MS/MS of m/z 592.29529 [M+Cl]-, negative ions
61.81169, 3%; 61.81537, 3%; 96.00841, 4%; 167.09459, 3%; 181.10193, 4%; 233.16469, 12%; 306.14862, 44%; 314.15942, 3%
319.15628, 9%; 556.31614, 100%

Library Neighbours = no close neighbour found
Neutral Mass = 557.3254
Formula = C34H43N3O4
Precursor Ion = C34H43ClN3O4-
Fragments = 556.31614 C34H42N3O4-, 181.10193 C14H13-, 96.00841 C4H2NO2-
Neutral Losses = ClH (hydrogen chloride) to 556.31614
Class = Amino acids, peptides, and analogues
Smiles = Cc1cc(CCCC(CC(=O)NO)C(=O)NC(C(=O)NC(C)c2ccccc2)C(C)(C)C)ccc1-c1ccccc1
Instrument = Orbitrap ID-X
Collision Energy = NCE 15/20/60 merged
